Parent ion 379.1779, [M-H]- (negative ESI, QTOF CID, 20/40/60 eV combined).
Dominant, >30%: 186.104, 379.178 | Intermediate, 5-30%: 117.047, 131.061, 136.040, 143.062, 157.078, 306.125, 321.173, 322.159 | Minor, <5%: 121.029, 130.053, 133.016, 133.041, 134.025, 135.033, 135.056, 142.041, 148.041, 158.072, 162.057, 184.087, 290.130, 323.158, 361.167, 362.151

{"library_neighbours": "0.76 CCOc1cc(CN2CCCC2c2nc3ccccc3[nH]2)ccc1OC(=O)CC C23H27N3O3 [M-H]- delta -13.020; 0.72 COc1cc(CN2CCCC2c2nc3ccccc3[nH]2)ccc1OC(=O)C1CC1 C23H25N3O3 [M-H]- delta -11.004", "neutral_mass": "380.1848", "candidate_formulas": "C21H24N4O3 (+0.9 ppm), C19H21FN8 (-5.6 ppm), C21H29FO3S (+8.0 ppm), C12H27F3N4O6 (-8.1 ppm); 68 CHNOPSFCl formulas within 10 ppm", "formula": "C21H24N4O3", "fragments": "322.159 C19H20N3O2-; 321.173 C19H21N4O-; 186.104 C11H12N3-", "name": "2-(5-{[2-(1H-1,3-benzodiazol-2-yl)pyrrolidin-1-yl]methyl}-2-methoxyphenoxy)acetamide", "smiles": "COc1ccc(CN2CCCC2c2nc3ccccc3[nH]2)cc1OCC(N)=O"}
